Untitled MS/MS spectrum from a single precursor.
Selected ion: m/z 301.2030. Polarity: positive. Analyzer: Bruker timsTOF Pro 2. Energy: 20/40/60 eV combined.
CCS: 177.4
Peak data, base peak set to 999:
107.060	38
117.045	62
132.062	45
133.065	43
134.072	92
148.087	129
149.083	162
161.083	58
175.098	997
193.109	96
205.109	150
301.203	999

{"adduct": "[M+H]+", "formula": "C17H24N4O", "smiles": "Cc1nnc(N2CCOC(C3CCCCC3)C2)c(C#N)c1C", "name": "3-(2-cyclohexylmorpholin-4-yl)-5,6-dimethylpyridazine-4-carbonitrile"}
